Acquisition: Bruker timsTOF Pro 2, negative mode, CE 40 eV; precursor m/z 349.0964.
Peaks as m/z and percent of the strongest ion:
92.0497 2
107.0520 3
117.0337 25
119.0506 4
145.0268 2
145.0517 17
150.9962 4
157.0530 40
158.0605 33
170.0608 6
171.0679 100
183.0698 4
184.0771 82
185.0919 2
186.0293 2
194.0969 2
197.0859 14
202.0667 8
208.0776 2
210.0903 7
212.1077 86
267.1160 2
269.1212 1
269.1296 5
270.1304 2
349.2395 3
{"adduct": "[M-H]-", "neutral_mass": "350.1033", "precursor_ion": "C17H18ClN2O4-", "fragments": "212.1077 C14H14NO-, 184.0771 C12H10NO-, 170.0608 C11H8NO-, 158.0605 C10H8NO-, 117.0337 C8H5O-", "formula": "C17H19ClN2O4", "rdbe": "9", "groups": "carboxylic acid; amide; tertiary amine; benzene ring; piperidine; furan; aryl chloride", "smiles": "CNC(=O)C1CCC(C(=O)O)N(Cc2c(Cl)oc3ccccc23)C1"}
